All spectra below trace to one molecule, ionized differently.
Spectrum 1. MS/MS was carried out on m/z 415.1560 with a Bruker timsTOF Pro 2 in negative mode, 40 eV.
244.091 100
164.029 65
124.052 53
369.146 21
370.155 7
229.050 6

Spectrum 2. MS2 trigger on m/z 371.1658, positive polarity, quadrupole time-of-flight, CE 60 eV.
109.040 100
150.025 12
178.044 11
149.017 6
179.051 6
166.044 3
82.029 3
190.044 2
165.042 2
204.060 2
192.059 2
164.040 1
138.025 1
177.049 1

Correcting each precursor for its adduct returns 370.1578 from 415.1560 as [M+HCOO]-; 370.1585 from 371.1658 as [M+H]+.
Formula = C18H22N6OS
Fragments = from the [M+H]+ precursor, 178.044 C8H8N3S+, 150.025 C7H6N2S+, 149.017 C7H5N2S+, 109.040 C5H5N2O+
Name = 1-methyl-N-[(1-{5-methylthieno[2,3-d]pyrimidin-4-yl}piperidin-4-yl)methyl]-1H-pyrazole-4-carboxamide
Smiles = Cc1csc2ncnc(N3CCC(CNC(=O)c4cnn(C)c4)CC3)c12
